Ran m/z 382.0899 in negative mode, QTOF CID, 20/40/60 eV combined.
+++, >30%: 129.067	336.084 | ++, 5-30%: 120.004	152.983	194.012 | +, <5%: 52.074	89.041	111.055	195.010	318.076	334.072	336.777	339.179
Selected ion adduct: [M+HCOO]-. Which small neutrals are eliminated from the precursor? CH2O2 (formic acid from the adduct) to 336.084. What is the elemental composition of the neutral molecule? C15H19N3O2S2. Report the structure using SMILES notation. Cc1nc(-c2ccc(CCNC(=O)C3CC(O)CN3)s2)cs1.
